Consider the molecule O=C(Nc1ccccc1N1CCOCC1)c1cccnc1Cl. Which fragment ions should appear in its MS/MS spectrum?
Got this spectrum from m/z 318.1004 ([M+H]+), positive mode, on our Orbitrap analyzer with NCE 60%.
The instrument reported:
111.994(8)[C5H3ClN+] 112.039(39) 118.052(3)[C7H6N2+] 119.060(3)[C7H7N2+] 126.010(3) 130.005(13) 132.068(2)[C8H8N2+] 133.076(2)[C8H9N2+] 139.989(100)[C6H3ClNO+] 145.076(12)[C9H9N2+] 163.086(3)[C9H11N2O+] 206.071(2)[C13H8N3+] 242.048(4)[C13H9ClN3+]
